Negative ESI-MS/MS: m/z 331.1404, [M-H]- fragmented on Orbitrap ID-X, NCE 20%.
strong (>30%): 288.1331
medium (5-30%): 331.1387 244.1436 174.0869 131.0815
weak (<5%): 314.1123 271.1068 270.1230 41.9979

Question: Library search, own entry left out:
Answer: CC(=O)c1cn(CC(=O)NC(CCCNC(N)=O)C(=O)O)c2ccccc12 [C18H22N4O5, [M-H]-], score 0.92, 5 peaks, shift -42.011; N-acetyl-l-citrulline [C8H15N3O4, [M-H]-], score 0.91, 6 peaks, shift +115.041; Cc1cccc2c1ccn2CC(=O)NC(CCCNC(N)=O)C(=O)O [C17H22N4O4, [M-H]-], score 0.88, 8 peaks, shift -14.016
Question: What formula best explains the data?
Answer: C16H20N4O4
Question: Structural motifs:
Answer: carboxylic acid; amide; urea; benzene ring; indole
Question: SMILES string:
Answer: NC(=O)NCCCC(NC(=O)Cn1ccc2ccccc21)C(=O)O
Question: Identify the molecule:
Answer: EiM08-11096
